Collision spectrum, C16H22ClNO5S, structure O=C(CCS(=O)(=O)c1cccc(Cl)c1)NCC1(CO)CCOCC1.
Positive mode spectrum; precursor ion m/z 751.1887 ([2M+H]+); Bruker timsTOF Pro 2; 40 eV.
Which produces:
5 to 30%: 83.0862 [C6H11+],146.1169 [C7H16NO2+],182.1194,128.1057 [C7H14NO+],111.0808 [C7H11O+]
over 30%: 376.0978 [C16H23ClNO5S+],358.0874 [C16H21ClNO4S+]
